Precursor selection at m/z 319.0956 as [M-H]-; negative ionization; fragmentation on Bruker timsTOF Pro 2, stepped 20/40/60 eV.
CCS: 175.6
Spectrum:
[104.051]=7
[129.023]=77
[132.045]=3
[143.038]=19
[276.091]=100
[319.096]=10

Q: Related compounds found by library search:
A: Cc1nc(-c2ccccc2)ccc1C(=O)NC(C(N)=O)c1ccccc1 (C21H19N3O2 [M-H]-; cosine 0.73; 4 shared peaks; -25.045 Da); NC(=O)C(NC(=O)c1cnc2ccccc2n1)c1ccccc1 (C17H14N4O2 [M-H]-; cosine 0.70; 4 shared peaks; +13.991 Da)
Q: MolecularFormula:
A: C15H17ClN4O2
Q: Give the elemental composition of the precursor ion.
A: C15H16ClN4O2-
Q: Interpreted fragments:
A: 276.091 C14H15ClN3O-, 143.038 C6H8ClN2-, 129.023 C5H6ClN2-, 104.051 C7H6N-
Q: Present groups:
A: amide, benzene ring, pyrazole, aryl chloride
Q: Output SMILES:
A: Cc1nn(CC(=O)NC(C(N)=O)c2ccccc2)c(C)c1Cl
